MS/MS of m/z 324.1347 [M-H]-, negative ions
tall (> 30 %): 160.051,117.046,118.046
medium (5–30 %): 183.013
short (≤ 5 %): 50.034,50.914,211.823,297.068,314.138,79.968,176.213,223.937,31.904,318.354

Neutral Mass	325.1426
Formula	C18H19N3O3
Precursor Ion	C18H18N3O3-
Smiles	COc1ccc(CCNc2nc3ccccc3c(=O)[nH]2)cc1OC
Instrument	Bruker timsTOF Pro 2
Collision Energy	40 eV
Ccs	194.2
